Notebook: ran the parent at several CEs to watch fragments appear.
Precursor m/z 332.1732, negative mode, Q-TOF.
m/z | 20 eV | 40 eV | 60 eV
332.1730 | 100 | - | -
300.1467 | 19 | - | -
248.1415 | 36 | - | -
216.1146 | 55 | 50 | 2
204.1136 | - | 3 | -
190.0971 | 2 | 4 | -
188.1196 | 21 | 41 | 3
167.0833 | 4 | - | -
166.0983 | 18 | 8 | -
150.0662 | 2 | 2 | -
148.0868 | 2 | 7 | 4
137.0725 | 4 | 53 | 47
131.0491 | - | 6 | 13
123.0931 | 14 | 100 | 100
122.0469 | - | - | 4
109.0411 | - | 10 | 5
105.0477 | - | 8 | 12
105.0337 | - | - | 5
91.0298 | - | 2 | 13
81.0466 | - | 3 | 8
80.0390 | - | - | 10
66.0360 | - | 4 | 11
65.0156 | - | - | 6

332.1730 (C16H22N5O3-) rules the low-energy spectrum, and 123.0931 (C7H11N2-) rules the high-energy one.
- What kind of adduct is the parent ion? [M-H]-
- What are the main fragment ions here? 300.1467 C15H18N5O2-, 248.1415 C13H18N3O2-, 216.1146 C12H14N3O-, 188.1196 C11H14N3-, 166.0983 C8H12N3O-, 137.0725 C7H9N2O-, 123.0931 C7H11N2-, 105.0477 C6H5N2-
- Formula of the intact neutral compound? C16H23N5O3
- 2D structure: COC1CC(c2nc(C)no2)N(C(=O)c2cc(CC(C)C)n[nH]2)C1
